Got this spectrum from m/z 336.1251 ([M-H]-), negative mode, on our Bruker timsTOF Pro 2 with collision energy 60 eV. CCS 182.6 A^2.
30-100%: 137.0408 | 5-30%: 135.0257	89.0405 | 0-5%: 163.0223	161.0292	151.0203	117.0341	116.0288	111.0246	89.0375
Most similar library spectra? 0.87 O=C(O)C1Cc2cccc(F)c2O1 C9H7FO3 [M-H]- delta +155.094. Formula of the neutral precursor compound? C17H20FNO5. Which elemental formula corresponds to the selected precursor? C17H19FNO5-. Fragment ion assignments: 151.0203 C8H4FO2-; 137.0408 C8H6FO-; 135.0257 C8H4FO-. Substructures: carboxylic acid, amide, benzene ring, aryl fluoride. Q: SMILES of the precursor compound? O=C(O)CCN(CC1CCCO1)C(=O)C1Cc2cccc(F)c2O1.
